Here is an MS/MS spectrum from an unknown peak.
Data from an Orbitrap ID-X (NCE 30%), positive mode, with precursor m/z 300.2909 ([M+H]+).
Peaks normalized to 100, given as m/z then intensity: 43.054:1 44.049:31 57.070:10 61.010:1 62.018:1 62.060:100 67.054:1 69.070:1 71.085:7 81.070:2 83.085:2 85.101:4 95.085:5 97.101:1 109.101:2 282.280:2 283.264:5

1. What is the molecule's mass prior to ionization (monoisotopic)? 299.2824
2. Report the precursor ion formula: C18H38NO2+
3. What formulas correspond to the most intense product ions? 283.264 C18H35O2+, 95.085 C7H11+, 85.101 C6H13+, 71.085 C5H11+, 62.060 C2H8NO+, 57.070 C4H9+, 44.049 C2H6N+
4. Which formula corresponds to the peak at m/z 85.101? C6H13+
5. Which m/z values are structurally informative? 57.070 = butyl cation
6. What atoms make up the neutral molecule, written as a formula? C18H37NO2
7. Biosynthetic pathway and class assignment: Fatty acids / Fatty amides / N-acyl ethanolamines (endocannabinoids)
8. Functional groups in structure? amide; alcohol; long alkyl chain
9. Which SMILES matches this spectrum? C(C)CCCCCCCCCCCCCC(=O)NCCO
10. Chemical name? Palmitoylethanolamide
